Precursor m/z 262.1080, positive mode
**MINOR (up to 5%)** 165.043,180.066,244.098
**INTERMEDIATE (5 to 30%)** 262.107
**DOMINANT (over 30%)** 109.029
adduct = [M+H]+
formula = C14H15NO4
smiles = c1(OC)ccc(OC)c(NC(=O)c2ccc(C)o2)c1
instrument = Bruker timsTOF Pro 2
collision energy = 20 eV
ccs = 156.1
